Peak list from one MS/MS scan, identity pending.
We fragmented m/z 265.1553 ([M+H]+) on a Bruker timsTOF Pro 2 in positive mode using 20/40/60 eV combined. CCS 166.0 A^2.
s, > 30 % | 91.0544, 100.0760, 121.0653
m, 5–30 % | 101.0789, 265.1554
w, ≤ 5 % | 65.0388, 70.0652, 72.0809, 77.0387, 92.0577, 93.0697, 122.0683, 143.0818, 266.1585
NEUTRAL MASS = 264.1474
PRECURSOR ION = C14H21N2O3+
DIAGNOSTIC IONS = 100.0760 = methylene-morpholinium, 91.0544 = benzyl/tropylium
FORMULA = C14H20N2O3
RDBE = 6
SMILES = COc1ccccc1CNC(=O)CN1CCOCC1
